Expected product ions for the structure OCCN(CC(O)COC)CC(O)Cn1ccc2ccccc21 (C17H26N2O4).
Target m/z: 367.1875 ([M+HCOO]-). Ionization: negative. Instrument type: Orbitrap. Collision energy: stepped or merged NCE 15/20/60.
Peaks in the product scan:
44.9977 100
116.0501 7 C8H6N-
321.1813 22 C17H25N2O4-
